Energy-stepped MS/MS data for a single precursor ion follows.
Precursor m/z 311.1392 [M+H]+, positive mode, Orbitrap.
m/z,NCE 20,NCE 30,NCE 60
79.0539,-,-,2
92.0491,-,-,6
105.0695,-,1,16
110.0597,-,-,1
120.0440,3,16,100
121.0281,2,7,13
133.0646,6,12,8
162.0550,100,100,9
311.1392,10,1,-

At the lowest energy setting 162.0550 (C9H8NO2+) is the base peak; at the highest, 120.0440 (C7H6NO+) is.
- Exercise: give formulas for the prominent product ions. 162.0550 C9H8NO2+, 133.0646 C9H9O+, 120.0440 C7H6NO+, 105.0695 C8H9+
- Top-ranked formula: C18H18N2O3
- Structural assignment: CC(=O)Nc1ccc(C(=O)NCC2COc3ccccc32)cc1
